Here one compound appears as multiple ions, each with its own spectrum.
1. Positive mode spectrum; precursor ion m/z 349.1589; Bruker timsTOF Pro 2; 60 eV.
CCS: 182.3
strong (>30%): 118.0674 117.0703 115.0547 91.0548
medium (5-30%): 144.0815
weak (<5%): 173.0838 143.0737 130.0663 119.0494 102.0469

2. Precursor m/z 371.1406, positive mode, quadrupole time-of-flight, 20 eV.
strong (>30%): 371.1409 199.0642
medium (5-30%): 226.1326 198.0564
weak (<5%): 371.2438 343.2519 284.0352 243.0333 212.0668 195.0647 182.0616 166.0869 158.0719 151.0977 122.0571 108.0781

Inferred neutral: 348.1516 from 349.1589 as [M+H]+, 348.1514 from 371.1406 as [M+Na]+
Question: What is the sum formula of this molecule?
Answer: C18H24N2O3S
Question: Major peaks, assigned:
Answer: from the [M+H]+ precursor, 144.0815 C10H10N+; 118.0674 C5H12NS+; 91.0548 C7H7+
Question: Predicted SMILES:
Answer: CCC(CC)NC(=O)CS(=O)Cc1coc(-c2ccc(C)cc2)n1
